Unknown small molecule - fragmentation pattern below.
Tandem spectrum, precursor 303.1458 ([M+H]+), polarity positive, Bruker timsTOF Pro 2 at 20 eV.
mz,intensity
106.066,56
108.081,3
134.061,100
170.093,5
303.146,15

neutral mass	302.1379
precursor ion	C15H19N4O3+
fragments	170.093 C7H12N3O2+, 134.061 C8H8NO+, 108.081 C7H10N+, 106.066 C7H8N+
formula	C15H18N4O3
rdbe	9
groups	amide, pyrazole
smiles	O=C(NC1COCC1Oc1cn[nH]c1)c1[nH]ccc1C1CC1
